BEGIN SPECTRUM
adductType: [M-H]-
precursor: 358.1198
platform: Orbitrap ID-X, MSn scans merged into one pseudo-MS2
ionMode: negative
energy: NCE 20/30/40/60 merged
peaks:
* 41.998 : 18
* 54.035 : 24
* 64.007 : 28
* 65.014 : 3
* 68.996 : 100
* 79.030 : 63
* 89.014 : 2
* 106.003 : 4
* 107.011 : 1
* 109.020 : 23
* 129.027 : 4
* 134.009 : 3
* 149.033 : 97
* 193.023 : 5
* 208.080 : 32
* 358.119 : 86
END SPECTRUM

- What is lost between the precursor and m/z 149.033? C11H15NOS
- Substructure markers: 41.998 = cyanate
- Which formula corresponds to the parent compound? C16H20F3N3OS
- State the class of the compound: Pyrazoles
- Compound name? Penthiopyrad
- 2D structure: CC(C)CC(C)c1sccc1NC(=O)c1cn(C)nc1C(F)(F)F
